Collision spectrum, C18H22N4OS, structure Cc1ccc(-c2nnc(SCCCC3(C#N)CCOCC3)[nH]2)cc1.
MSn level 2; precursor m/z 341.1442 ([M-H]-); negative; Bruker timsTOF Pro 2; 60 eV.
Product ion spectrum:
| m/z | rel. int. | ion |
|---|---|---|
| 190.0450 | 56 | C9H8N3S- |
| 189.0362 | 2 |  |
| 161.0300 | 10 |  |
| 158.0724 | 100 | C9H8N3- |
| 116.0508 | 24 |  |
| 110.0612 | 4 | C6H8NO- |
| 72.9853 | 4 |  |
